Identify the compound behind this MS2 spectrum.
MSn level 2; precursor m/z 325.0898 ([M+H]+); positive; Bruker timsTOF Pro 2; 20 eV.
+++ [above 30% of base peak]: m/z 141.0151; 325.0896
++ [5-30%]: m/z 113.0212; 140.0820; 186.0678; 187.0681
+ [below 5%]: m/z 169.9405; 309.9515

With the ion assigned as [M+H]+, the free molecule has mass 325.0898 - 1.0073 = 324.0825.
Formula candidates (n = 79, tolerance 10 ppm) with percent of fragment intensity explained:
C9H12ClF3N8 -0.1 ppm, 97%
C12H16N6OS2 -0.5 ppm, 97%
C17H10F2N4O +0.8 ppm, 97%
C12H8N10O2 -2.0 ppm, 97%
C11H12N6O6 +2.1 ppm, 97%
Tie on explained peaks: C17H10F2N4O vs C12H8N10O2. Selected C17H10F2N4O at +0.8 ppm, RDBE 14.
Annotated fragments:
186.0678 C10H8N3O+, loss of C7H3F2N
141.0151 C7H3F2O+, loss of C10H8N4
113.0212 C6H3F2+, loss of C11H8N4O
Fragment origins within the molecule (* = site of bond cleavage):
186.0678 *C(=O)Nc1ccnn1-c1ccc(*)cc1
141.0151 *C(=O)c1ccc(F)cc1F
113.0212 *c1ccc(F)cc1F
Compound: N-[1-(4-cyanophenyl)-1H-pyrazol-5-yl]-2,4-difluorobenzamide. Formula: C17H10F2N4O. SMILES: N#Cc1ccc(-n2nccc2NC(=O)c2ccc(F)cc2F)cc1.
